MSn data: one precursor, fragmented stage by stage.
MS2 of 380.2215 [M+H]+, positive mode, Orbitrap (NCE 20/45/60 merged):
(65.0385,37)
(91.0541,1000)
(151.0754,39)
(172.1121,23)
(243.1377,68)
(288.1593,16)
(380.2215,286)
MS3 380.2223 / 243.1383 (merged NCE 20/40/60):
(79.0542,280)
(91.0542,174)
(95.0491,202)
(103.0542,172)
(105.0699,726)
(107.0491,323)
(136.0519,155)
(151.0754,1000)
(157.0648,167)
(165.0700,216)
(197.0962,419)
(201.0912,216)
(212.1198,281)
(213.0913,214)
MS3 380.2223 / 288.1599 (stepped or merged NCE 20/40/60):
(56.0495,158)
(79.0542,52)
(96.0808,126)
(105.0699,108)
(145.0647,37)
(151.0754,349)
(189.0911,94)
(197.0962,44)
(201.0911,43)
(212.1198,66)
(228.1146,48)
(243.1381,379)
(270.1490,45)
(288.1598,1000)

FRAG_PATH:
C24H30NO3+, minus C8H11NO gives C16H19O2+
C24H30NO3+, minus C7H8 gives C17H22NO3+
Formula: C24H29NO3
Class: Benzylpiperidines
Smiles: COc1cc2c(cc1OC)C(=O)C(CC1CCN(Cc3ccccc3)CC1)C2
Name: donepezil
